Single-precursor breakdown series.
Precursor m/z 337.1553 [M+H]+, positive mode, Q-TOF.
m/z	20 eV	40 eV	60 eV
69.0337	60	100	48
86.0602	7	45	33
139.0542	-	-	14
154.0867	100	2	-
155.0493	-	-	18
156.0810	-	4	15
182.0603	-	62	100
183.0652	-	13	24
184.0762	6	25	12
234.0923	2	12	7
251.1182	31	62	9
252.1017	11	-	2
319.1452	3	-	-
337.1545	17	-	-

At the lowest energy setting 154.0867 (C8H12NO2+) is the base peak; at the highest, 182.0603 (C12H8NO+) is.
Question: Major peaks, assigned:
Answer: 252.1017 C16H14NO2+, 251.1182 C16H15N2O+, 234.0923 C16H12NO+, 184.0762 C12H10NO+, 182.0603 C12H8NO+, 156.0810 C11H10N+, 154.0867 C8H12NO2+, 139.0542 C11H7+
Question: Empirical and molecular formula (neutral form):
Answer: C20H20N2O3
Question: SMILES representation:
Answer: O=C(CCCNC(=O)C1CC1)Nc1ccc2c(c1)oc1ccccc12
Question: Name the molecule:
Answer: 4-(cyclopropylformamido)-N-{8-oxatricyclo[7.4.0.0,2,7]trideca-1(9),2(7),3,5,10,12-hexaen-5-yl}butanamide
